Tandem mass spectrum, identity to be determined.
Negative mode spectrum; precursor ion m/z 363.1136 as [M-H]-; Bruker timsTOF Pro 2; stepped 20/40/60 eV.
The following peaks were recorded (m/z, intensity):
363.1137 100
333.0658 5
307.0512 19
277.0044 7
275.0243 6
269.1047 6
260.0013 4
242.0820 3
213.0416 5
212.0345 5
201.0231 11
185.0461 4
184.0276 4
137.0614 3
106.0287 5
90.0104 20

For [M-H]- the neutral molecule weighs 363.1136 + 1.0073 = 364.1209.
107 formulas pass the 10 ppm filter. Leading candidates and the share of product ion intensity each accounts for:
C14H14F2N8O2 +0.3 ppm, 90%
C16H26ClO5P +0.7 ppm, 91%
C16H20N4O4S +1.0 ppm, 100%
C14H22F2N4OS2 +1.6 ppm, 96%
C16H18ClFN6O -1.6 ppm, 96%
Best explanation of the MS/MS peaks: C16H20N4O4S (+1.0 ppm, RDBE 9).
Can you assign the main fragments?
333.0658 C14H13N4O4S-, loss of C2H6
307.0512 C12H11N4O4S-, loss of butene (C4H8)
275.0243 C11H7N4O3S-, loss of C5H12O
201.0231 C8H9O4S-, loss of C8H10N4
90.0104 C4N3-, loss of C12H19NO4S
Product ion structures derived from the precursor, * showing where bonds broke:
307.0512 *n1cc(C#N)c(NS(=O)(=O)c2cc(OC)ccc2OC)n1
201.0231 *S(=O)(=O)c1cc(OC)ccc1OC
90.0104 *c1nn(*)cc1C#N
Match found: C16H20N4O4S / COc1ccc(OC)c(S(=O)(=O)Nc2nn(C(C)(C)C)cc2C#N)c1
